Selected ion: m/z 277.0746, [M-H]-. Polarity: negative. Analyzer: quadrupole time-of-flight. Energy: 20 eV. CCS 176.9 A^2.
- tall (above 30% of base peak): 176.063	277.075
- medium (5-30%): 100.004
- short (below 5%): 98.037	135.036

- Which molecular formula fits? C12H11FN4O3
- Structural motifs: carboxylic acid, amide, benzene ring, aryl fluoride
- Structure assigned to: 2-{[1-(4-fluorophenyl)-5-methyl-1H-1,2,4-triazol-3-yl]formamido}acetic acid
- Tentative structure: Cc1nc(C(=O)NCC(=O)O)nn1-c1ccc(F)cc1
